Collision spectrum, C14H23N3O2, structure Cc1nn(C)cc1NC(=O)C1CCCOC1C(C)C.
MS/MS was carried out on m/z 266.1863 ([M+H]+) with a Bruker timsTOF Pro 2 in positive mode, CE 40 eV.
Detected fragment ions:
69.0453:46 71.0499:44[C4H7O+] 95.0610:170[C5H7N2+] 96.0684:62[C5H8N2+] 97.0402:52 109.1019:74[C8H13+] 110.0718:385[C5H8N3+] 112.0873:85[C5H10N3+] 138.0666:999[C6H8N3O+] 166.0978:84[C8H12N3O+]
Ion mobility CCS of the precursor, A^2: 169.4
